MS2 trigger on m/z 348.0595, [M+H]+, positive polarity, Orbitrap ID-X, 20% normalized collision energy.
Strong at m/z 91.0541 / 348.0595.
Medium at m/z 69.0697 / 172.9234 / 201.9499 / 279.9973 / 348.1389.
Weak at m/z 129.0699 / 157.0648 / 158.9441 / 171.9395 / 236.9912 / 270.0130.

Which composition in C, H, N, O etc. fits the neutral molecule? C17H18BrNO2. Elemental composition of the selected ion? C17H19BrNO2+. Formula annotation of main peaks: 279.9973 C12H11BrNO2+; 201.9499 C6H5BrNO2+; 91.0541 C7H7+. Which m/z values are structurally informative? 91.0541 = benzyl/tropylium. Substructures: amide, benzene ring, furan, aryl bromide. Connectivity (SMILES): O=C(c1ccc(Br)o1)N(Cc1ccccc1)CC1CCC1.
